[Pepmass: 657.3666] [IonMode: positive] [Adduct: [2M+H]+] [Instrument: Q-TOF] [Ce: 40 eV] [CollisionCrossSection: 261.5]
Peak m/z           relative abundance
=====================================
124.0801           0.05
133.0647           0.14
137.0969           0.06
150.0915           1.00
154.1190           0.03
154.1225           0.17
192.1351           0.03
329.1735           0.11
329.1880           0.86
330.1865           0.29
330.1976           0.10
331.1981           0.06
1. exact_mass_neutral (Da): 328.1787
2. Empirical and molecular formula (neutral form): C19H24N2O3
3. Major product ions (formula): 154.1225 C9H16NO+; 150.0915 C9H12NO+; 137.0969 C9H13O+; 133.0647 C9H9O+
4. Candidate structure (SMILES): O1CC(NC(=O)NC2C3CCOC3C23CCC3)Cc2ccccc21
5. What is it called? 1-(3,4-dihydro-2H-1-benzopyran-3-yl)-3-{4-oxaspiro[bicyclo[3.2.0]heptane-6,1'-cyclobutan]-7-yl}urea
